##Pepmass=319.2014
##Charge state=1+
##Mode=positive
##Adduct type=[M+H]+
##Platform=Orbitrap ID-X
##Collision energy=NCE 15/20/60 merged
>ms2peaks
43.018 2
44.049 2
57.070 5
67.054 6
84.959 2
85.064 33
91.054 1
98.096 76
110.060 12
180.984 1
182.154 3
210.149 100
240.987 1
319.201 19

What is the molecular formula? C18H26N2O3
What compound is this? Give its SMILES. Cc1cnccc1OCC1CCN(C(=O)C2CCCCO2)CC1
Identify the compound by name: 3-methyl-4-{[1-(oxane-2-carbonyl)piperidin-4-yl]methoxy}pyridine
